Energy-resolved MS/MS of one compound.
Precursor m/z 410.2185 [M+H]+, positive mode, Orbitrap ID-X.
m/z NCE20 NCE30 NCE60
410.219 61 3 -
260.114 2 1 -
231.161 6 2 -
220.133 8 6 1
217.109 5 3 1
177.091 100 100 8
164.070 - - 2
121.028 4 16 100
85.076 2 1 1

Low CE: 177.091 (C11H13O2+) most intense. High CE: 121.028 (C7H5O2+) most intense.
Question: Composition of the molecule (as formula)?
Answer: C22H27N5O3
Question: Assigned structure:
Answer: CCCCOc1ccc(C(=O)NCCn2nc(-n3nc(C)cc3C)ccc2=O)cc1
